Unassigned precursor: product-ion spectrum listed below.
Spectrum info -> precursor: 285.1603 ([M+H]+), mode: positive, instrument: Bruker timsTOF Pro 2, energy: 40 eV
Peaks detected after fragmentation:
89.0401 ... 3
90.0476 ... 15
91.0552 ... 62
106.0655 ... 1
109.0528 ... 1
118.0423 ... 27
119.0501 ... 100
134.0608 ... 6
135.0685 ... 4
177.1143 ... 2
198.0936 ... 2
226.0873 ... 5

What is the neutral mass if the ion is [M+H]+? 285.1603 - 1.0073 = 284.1530 Da.
We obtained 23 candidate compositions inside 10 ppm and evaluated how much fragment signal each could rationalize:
C10H20N8S -0.5 ppm, 100%
C17H20N2O2 +1.9 ppm, 100%
C12H21ClN6 +4.9 ppm, 100%
C10H17FN8O +7.3 ppm, 100%
No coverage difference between C17H20N2O2 and C10H20N8S was observed; formula = C17H20N2O2 (+1.9 ppm, RDBE 9).
Product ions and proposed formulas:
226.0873 C14H12NO2+, loss of C3H9N
135.0685 C8H9NO+, loss of C9H12NO
134.0608 C8H8NO+, loss of C9H13NO
119.0501 C8H7O+, loss of C9H14N2O
118.0423 C8H6O+, loss of C9H15N2O
91.0552 C7H7+, loss of C10H14N2O2; benzyl/tropylium
90.0476 C7H6+, loss of C10H15N2O2
Structural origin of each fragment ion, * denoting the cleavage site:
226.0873 *C(=O)c1cccc(COc2ccc(C)nc2)c1
135.0685 *Cc1cccc(C(=O)N*)c1
134.0608 *Cc1cccc(C(=O)N*)c1
119.0501 *Cc1cccc(C(*)=O)c1
In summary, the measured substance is Cc1ccc(OCc2cccc(C(=O)NC(C)C)c2)cn1, of composition C17H20N2O2.
